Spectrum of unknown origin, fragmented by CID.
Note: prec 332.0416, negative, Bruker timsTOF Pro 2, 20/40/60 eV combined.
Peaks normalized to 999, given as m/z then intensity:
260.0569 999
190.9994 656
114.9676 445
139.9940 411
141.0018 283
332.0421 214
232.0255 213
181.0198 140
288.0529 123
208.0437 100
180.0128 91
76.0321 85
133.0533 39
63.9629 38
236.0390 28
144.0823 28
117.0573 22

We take [M-H]-, so the intact neutral weighs 332.0416 + 1.0073 = 333.0489 Da.
Taking C13H13F2NO5S from the 86 candidates at 10 ppm (+1.9 ppm error, RDBE 7).
My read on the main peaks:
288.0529 C12H12F2NO3S-, loss of carbon dioxide (CO2)
208.0437 C10H10NO2S-, loss of C3H2F2O3
141.0018 C6H5O2S-, loss of C7H7F2NO3
139.9940 C6H4O2S-, loss of C7H8F2NO3
114.9676 CHF2O2S-, loss of C12H11NO3
Fragment-to-structure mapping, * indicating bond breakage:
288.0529 *C1CCCN1C(=O)c1ccc(S(=O)(=O)C(F)F)cc1
141.0018 *c1ccc(S(*)(=O)=O)cc1
139.9940 *c1ccc(S(*)(=O)=O)cc1
114.9676 *S(=O)(=O)C(F)F
Conclusion: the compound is O=C(O)C1CCCN1C(=O)c1ccc(S(=O)(=O)C(F)F)cc1, formula C13H13F2NO5S.
FYI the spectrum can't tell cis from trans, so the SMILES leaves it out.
